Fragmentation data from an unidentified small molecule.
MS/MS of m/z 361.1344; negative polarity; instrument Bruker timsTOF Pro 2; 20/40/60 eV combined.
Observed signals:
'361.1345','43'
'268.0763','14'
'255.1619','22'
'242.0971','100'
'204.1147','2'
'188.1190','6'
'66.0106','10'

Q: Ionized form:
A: [M-H]-
Q: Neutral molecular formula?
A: C17H22N4O3S
Q: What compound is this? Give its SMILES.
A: O=C(CS(=O)(=O)c1nc(CCC2CCCC2)n[nH]1)Nc1ccccc1
